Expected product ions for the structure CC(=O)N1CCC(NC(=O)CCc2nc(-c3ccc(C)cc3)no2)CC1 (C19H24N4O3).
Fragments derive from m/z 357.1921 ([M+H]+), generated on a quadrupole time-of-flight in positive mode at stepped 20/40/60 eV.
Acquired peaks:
126.0920 999 C7H12NO+
84.0816 602 C5H10N+
357.1930 595 C19H25N4O3+
225.1242 173
187.0875 71 C11H11N2O+
133.0766 41 C8H9N2+
215.0824 39 C12H11N2O2+
315.1831 35 C17H23N4O2+
CCS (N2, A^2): 180.3
